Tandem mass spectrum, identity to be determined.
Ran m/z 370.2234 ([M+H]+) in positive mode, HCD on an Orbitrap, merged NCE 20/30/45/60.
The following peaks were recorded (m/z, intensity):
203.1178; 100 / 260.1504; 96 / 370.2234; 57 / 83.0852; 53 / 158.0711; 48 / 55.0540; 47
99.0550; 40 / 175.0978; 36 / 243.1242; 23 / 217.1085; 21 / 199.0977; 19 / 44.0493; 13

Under [M+H]+, neutral M equals 370.2234 - 1.0073 = 369.2161 Da.
5 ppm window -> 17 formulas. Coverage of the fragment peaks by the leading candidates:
C20H27N5O2 -1.0 ppm, 100%
C11H29FN9O2P -1.3 ppm, 90%
C15H28ClN9 +1.4 ppm, 78%
C12H29ClFN9O -1.7 ppm, 59%
Chosen: C20H27N5O2. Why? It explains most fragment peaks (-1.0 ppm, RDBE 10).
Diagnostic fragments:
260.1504 C13H18N5O+, loss of C7H10O
243.1242 C13H15N4O+, loss of C7H13NO
175.0978 C9H11N4+, loss of C11H17NO2
158.0711 C9H8N3+, loss of C11H20N2O2
99.0550 C4H7N2O+, loss of C16H21N3O
83.0852 C6H11+, loss of C14H17N5O2
55.0540 C4H7+, loss of C16H21N5O2
Possible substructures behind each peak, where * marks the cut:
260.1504 *NC(C)CC(=O)NCc1cccnc1-n1ccnc1
243.1242 *C(C)CC(=O)NCc1cccnc1-n1ccnc1
175.0978 *NCc1cccnc1-n1ccnc1
158.0711 *Cc1cccnc1-n1ccnc1
The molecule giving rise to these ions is CC(CC(=O)NCc1cccnc1-n1ccnc1)NC(=O)C1CCCCC1 (C20H27N5O2).
